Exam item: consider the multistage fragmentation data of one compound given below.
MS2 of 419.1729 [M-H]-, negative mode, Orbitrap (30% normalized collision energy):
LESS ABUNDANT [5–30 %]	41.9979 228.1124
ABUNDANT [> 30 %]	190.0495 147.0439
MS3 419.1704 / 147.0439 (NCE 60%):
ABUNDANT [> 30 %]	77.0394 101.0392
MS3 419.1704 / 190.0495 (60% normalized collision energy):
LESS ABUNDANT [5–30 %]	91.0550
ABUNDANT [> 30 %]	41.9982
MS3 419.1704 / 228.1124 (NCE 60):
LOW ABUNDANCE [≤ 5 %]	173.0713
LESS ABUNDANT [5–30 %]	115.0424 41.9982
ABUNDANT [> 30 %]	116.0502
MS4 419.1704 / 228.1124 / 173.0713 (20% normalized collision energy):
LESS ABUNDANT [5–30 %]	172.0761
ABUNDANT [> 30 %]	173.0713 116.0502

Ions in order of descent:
C23H23N4O4-, minus C16H18NO3 gives C7H5N3O-
C23H23N4O4-, minus C10H9NO3 gives C13H14N3O-, minus C3H5N gives C10H9N2O-
FORMULA	C23H24N4O4
SMILES	O=C(O)C(Cc1ccccc1)NC(=O)N1CCN(C(=O)c2cc3ccccc3[nH]2)CC1
